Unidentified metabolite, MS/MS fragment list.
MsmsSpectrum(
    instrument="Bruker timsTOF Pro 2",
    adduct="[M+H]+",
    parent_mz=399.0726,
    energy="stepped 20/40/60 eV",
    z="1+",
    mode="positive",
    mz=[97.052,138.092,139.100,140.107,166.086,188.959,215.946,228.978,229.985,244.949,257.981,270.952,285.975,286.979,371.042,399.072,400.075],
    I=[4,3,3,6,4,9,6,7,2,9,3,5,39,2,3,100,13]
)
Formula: C17H20BrFN2O3
Smiles: CCOc1cc(Br)c(F)cc1NC(=O)c1oc(CC(C)C)nc1C
